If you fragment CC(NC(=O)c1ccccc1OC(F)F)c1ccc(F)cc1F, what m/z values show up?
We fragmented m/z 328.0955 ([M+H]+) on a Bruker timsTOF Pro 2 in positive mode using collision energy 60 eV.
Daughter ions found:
(75.024,0.14), (93.034,0.12), (95.030,0.09), (101.039,1.00), (115.036,0.04), (141.052,0.30)
CCS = 167.4
